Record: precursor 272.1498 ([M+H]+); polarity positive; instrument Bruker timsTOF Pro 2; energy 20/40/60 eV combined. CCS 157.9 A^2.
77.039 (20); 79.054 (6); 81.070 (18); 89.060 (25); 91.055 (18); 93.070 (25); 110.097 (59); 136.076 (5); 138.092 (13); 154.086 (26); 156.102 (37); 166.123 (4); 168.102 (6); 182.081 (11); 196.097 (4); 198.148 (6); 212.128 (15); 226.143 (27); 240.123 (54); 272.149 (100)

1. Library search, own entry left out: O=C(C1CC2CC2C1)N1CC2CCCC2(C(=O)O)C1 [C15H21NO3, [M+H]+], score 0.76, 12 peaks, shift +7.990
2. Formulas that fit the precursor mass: C13H21NO5 (+2.0 ppm), C11H23F2NO2S (+2.8 ppm), C14H17N5O (-2.9 ppm), C8H22ClN5O3 (+5.2 ppm), C13H22ClN3O (-9.6 ppm); 13 CHNOPSFCl formulas within 10 ppm
3. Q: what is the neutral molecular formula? C13H21NO5
4. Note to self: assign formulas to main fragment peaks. 240.123 C12H18NO4+, 226.143 C12H20NO3+, 156.102 C8H14NO2+, 154.086 C8H12NO2+, 110.097 C7H12N+
5. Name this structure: rac-(3aR,6aR)-2-(2,3-dimethoxypropanoyl)-octahydrocyclopenta[c]pyrrole-3a-carboxylic acid
6. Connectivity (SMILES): COCC(OC)C(=O)N1CC2CCCC2(C(=O)O)C1
